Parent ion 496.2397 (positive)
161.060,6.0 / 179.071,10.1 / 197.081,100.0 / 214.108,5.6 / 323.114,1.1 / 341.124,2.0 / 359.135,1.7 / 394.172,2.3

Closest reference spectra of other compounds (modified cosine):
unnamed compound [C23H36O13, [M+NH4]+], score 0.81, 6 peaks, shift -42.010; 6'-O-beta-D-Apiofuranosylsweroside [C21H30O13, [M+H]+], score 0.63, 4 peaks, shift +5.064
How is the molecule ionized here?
[M+NH4]+
Candidate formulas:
C21H34O12 (+1.8 ppm), C19H36F2O9S (+2.2 ppm), C13H29F3N10O4S (+2.7 ppm), C17H31ClF4N6O3 (-4.9 ppm); 126 CHNOPSFCl formulas within 5 ppm
Top-ranked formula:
C21H34O12
Precursor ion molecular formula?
C21H38NO12+
Major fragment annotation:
197.081 C10H13O4+; 179.071 C10H11O3+; 161.060 C10H9O2+
Biosynthetic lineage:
Terpenoids; Monoterpenoids; Iridoids monoterpenoids
Functional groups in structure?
ester; alcohol; glycoside
Molecular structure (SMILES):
CC(C)CC(=O)OC1OC=C(COC2OC(CO)C(O)C(O)C2O)C2CC(O)C(O)(CO)C12
Name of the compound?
Kanokoside B
MS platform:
Orbitrap ID-X
Collision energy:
15% (normalized)
